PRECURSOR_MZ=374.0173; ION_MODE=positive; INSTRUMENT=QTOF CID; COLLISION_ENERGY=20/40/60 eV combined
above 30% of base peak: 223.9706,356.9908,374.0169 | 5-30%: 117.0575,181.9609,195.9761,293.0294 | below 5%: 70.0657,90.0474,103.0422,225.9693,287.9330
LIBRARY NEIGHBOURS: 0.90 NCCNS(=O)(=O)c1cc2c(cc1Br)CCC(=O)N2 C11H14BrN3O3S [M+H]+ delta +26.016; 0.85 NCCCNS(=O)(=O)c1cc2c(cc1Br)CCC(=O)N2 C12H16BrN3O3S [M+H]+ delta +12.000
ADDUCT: [M+H]+
FORMULA: C13H16BrN3O3S
DIAGNOSTIC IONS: 70.0657 = pyrrolinium (proline/pyrrolidine immonium)
RDBE: 7
NAME: 7-{[(3R)-3-aminopyrrolidin-1-yl]sulfonyl}-6-bromo-1,2,3,4-tetrahydroquinolin-2-one
SMILES: C1CN(S(=O)(=O)c2cc3c(cc2Br)CCC(=O)N3)CC1N
